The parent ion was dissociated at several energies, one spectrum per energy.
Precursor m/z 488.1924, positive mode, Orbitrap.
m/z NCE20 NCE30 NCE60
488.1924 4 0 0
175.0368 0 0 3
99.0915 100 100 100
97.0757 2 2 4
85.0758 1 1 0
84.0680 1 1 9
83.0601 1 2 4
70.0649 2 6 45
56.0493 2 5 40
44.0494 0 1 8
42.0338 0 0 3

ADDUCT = [M+H]+
FRAGMENTS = 99.0915 C5H11N2+, 70.0649 C4H8N+, 56.0493 C3H6N+
FORMULA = C24H24F3N5O3
SMILES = C1CNCCN1Cc1noc(-c2cc(C)c3c(c2)CN(Cc2ccc(OC(F)(F)F)cc2)C3=O)n1
